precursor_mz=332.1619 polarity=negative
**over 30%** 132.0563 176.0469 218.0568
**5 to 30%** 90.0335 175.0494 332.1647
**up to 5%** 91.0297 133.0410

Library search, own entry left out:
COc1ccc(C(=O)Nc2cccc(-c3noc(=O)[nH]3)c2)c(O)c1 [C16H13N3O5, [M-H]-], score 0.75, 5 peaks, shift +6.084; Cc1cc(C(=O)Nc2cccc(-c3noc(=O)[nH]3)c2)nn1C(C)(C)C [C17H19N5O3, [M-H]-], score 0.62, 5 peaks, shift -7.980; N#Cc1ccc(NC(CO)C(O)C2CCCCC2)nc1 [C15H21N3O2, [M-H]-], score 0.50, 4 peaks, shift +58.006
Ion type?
[M-H]-
Elemental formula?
C17H23N3O4
Peak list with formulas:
218.0568 C10H8N3O3-; 176.0469 C8H6N3O2-; 132.0563 C7H6N3-; 90.0335 C6H4N-
Candidate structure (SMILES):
CCCC(O)(CCC)CC(=O)Nc1cccc(-c2noc(=O)[nH]2)c1
Proposed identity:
3-hydroxy-N-[3-(5-oxo-4,5-dihydro-1,2,4-oxadiazol-3-yl)phenyl]-3-propylhexanamide
Instrument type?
Bruker timsTOF Pro 2
Collision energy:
stepped 20/40/60 eV
Collision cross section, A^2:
201.5
